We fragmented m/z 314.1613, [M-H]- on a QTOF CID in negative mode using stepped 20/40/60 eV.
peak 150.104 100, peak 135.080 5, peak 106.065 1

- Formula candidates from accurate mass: C15H25NO6 (+1.2 ppm), C16H21N5O2 (-3.0 ppm), C13H24F3NO4 (+9.0 ppm), C11H21N7O4 (+9.8 ppm); 23 CHNOPSFCl formulas within 10 ppm
- What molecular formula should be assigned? C16H21N5O2
- Peak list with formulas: 150.104 C8H12N3-
- Which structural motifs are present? urea
- Top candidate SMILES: CC(C)(C)c1ccc(NC(=O)Nc2c(C)noc2C2CC2)nn1
